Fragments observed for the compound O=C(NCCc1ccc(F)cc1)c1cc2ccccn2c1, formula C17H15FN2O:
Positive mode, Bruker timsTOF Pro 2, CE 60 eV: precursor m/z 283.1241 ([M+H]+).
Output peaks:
77.0388 40 C6H5+
78.0339 4
89.0388 14 C7H5+
91.0543 38 C7H7+
92.0498 2
95.0292 3 C6H4F+
97.0449 5 C6H6F+
101.0387 3 C8H5+
102.0463 4 C8H6+
103.0545 55 C8H7+
116.0500 28 C8H6N+
117.0577 100 C8H7N+
118.0653 73 C8H8N+
121.0456 3 C8H6F+
123.0609 8 C8H8F+
